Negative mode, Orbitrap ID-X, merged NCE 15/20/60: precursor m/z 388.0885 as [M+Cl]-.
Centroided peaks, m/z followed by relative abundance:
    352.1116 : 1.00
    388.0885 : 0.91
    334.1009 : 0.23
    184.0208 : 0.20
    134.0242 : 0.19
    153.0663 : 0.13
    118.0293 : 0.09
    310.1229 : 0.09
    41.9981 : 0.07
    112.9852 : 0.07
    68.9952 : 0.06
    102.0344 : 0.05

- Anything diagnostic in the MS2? 41.9981 = cyanate
- Provide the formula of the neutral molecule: C16H17F2N3O4
- Rings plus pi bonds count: 9
- Structural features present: amide, lactam, benzene ring
- Which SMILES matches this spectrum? NC(=O)C1(NC(=O)CN2C(=O)C(F)(F)Oc3ccccc32)CCCC1
